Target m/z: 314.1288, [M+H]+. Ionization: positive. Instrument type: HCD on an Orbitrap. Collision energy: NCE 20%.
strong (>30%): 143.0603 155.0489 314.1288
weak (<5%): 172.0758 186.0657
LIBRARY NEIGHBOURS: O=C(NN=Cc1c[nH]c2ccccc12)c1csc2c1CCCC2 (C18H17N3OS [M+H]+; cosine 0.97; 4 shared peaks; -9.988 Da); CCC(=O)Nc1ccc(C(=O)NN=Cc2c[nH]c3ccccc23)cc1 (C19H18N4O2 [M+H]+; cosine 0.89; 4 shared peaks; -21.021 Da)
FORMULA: C20H15N3O
FRAGMENTS: 172.0758 C11H10NO+, 155.0489 C11H7O+, 143.0603 C9H7N2+
SMILES: O=C(NN=Cc1c[nH]c2ccccc12)c1cccc2ccccc12
